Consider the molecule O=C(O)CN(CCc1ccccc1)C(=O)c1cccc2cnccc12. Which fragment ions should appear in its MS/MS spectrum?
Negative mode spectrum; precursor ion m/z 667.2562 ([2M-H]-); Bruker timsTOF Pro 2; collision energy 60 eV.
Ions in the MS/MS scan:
> 30 %: [289.135	287.118	183.057	128.051	91.055]
5–30 %: [185.071	169.079]
≤ 5 %: [184.065	118.066]
Collision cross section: 256.8
